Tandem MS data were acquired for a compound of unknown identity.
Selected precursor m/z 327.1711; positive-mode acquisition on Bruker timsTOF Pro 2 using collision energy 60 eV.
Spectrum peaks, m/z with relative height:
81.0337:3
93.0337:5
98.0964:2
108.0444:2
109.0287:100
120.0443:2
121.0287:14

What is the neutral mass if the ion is [M+H]+? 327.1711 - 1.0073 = 326.1638 Da.
Only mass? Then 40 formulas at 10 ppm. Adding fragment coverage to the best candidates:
C12H22N8OS +0.3 ppm, 100%
C16H23FN2O4 -1.1 ppm, 100%
C19H22N2O3 +2.4 ppm, 100%
C14H23ClN6O +5.0 ppm, 100%
Coverage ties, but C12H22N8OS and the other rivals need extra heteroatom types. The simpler C19H22N2O3 is right (+2.4 ppm; RDBE 10).
Top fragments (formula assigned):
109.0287 C6H5O2+, loss of C13H18N2O
93.0337 C6H5O+, loss of C13H18N2O2
81.0337 C5H5O+, loss of C14H18N2O2
Matched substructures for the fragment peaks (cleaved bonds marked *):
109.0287 *C(=O)c1occc1C
81.0337 *c1occc1C
Record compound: N-[4-(azepane-1-carbonyl)phenyl]-3-methylfuran-2-carboxamide [C19H22N2O3] Cc1ccoc1C(=O)Nc1ccc(C(=O)N2CCCCCC2)cc1
